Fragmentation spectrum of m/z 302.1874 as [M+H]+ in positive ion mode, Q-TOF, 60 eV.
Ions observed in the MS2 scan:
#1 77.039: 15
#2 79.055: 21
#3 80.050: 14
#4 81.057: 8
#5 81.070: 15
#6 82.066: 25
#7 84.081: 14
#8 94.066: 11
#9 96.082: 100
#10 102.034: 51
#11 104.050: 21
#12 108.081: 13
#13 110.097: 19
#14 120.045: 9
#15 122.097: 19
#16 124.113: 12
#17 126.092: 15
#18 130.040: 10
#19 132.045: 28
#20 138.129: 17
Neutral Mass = 301.1790
Precursor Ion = C17H24N3O2+
Fragments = 132.045 C8H6NO+, 104.050 C7H6N+, 102.034 C7H4N+, 96.082 C6H10N+, 82.066 C5H8N+
Diagnostic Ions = 77.039 = phenyl
Formula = C17H23N3O2
Rdbe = 8
Groups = amide; tertiary amine; nitrile; benzene ring; piperidine
Smiles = N#Cc1cccc(OCCCN2CCCC(CC(N)=O)C2)c1
